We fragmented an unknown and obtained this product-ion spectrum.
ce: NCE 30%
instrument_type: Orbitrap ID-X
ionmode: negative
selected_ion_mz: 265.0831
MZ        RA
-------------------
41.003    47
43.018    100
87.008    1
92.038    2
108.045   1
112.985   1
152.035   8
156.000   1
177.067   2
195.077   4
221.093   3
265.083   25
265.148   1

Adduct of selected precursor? [M-H]-. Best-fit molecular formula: C12H14N2O5. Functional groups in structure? carboxylic acid, amide, methoxy, pyridine, morpholine. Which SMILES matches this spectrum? COc1ccc(C(=O)N2CCOC(C(=O)O)C2)cn1.
